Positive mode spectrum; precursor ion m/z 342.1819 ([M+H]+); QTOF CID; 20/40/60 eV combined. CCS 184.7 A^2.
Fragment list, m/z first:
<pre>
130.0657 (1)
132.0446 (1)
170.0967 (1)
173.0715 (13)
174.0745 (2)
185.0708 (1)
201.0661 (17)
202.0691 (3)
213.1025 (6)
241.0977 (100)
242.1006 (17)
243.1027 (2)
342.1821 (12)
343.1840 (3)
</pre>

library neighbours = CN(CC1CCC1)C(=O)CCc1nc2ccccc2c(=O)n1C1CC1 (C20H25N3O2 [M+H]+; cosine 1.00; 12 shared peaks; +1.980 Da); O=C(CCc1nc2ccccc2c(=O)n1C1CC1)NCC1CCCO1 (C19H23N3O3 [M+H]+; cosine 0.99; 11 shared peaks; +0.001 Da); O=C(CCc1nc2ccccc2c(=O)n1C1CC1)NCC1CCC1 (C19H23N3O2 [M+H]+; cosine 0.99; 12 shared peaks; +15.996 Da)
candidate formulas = C13H29Cl2N5O (-0.9 ppm), C19H23N3O3 (+2.0 ppm), C17H20FN7 (-5.3 ppm), C12H20FN9O2 (+6.5 ppm); 42 CHNOPSFCl formulas within 10 ppm
formula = C19H23N3O3
fragments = 241.0977 C14H13N2O2+, 213.1025 C13H13N2O+, 201.0661 C11H9N2O2+, 173.0715 C10H9N2O+
rdbe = 10
smiles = CC1CN(C(=O)CCc2nc3ccccc3c(=O)n2C2CC2)CCO1
